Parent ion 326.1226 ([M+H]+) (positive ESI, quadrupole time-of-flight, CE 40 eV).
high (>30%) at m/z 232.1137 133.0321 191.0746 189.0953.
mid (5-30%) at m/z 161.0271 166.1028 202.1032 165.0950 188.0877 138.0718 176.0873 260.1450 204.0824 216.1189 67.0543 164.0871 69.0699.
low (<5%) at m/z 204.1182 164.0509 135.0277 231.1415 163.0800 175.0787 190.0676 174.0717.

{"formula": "C16H20FNO3S", "groups": "amide, sulfone, benzene ring, aryl fluoride", "smiles": "Cc1ccc(F)c2c1N(C(=O)CC1CCS(=O)(=O)C1)CCC2"}
